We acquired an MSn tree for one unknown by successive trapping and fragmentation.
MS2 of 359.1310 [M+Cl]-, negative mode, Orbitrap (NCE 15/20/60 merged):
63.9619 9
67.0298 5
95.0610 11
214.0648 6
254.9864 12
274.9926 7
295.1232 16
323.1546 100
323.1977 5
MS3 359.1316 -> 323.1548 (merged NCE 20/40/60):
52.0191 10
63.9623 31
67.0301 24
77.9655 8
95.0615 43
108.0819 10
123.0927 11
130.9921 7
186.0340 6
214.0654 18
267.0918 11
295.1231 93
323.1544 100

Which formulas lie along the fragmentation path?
C15H24ClN4O2S- -(ClH)-> C15H23N4O2S-
Formula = C15H24N4O2S
Smiles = O=S(=O)(NC1CCNC12CCC2)c1ccnn1CC1CCC1
